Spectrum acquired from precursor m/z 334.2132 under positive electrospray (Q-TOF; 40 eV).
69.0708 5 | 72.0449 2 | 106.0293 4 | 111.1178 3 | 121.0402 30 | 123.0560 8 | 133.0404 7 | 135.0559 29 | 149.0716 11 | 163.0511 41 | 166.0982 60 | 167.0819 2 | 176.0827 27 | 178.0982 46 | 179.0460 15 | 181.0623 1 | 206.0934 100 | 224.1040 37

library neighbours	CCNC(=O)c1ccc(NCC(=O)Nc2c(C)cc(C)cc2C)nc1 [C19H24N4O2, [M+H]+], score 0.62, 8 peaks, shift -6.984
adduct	[M+H]+
candidate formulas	C18H27N3O3 (+2.0 ppm), C16H29F2N3S (+2.7 ppm), C12H28N7O2P (+5.1 ppm), C16H26F3N3O (+9.4 ppm), C15H28F5NO (-9.5 ppm); 17 CHNOPSFCl formulas within 10 ppm
formula	C18H27N3O3
smiles	CCC1CCCCC1OCC(=O)Nc1ccc(C(=O)N(C)C)cn1
